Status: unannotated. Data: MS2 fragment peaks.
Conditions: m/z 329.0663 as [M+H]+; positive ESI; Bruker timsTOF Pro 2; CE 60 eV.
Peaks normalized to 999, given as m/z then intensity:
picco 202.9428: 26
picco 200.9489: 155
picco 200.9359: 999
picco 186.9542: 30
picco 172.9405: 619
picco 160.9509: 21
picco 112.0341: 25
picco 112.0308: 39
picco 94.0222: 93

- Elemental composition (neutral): C14H18BrFN2O
- Connectivity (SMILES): NCCC1CCCCN1C(=O)c1cc(F)ccc1Br
